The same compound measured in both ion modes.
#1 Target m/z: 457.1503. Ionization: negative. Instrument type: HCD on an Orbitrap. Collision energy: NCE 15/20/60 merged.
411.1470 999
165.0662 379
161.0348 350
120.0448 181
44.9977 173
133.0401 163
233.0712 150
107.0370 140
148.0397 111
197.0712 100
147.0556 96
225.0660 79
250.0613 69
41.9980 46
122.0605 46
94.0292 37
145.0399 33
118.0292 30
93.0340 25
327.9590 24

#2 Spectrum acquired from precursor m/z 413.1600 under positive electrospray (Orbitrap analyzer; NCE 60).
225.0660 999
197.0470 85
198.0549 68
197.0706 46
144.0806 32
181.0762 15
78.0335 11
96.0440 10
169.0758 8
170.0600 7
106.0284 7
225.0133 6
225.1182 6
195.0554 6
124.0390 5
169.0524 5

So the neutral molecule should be 412.1521 from 457.1503 as [M+HCOO]-; 412.1527 from 413.1600 as [M+H]+.
Question: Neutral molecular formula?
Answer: C24H20N4O3
Question: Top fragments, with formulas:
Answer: from the [M+H]+ precursor, 225.0660 C13H9N2O2+, 198.0549 C12H8NO2+, 197.0706 C12H9N2O+, 144.0806 C10H10N+
Question: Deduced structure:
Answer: N1(CC(=O)NCCc2c[nH]c3ccccc23)C(=O)c2cccnc2Oc2ccccc21
